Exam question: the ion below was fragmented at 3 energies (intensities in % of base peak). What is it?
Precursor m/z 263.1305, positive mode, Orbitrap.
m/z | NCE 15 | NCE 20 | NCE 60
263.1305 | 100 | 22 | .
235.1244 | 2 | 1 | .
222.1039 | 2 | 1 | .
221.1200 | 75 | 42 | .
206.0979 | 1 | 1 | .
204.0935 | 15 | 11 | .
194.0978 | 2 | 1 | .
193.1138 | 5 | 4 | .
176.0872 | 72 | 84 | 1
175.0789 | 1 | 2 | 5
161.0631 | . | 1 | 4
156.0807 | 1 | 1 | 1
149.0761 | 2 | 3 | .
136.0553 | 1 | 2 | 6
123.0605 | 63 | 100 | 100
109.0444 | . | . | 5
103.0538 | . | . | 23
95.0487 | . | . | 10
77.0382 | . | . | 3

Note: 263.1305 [C13H16FN4O+] is the top peak at low CE, replaced by 123.0605 [C8H8F+] once the energy is high.
{"adduct": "[M+H]+", "formula": "C13H15FN4O", "smiles": "CC(=O)NCc1cn(Cc2cc(C)ccc2F)nn1"}
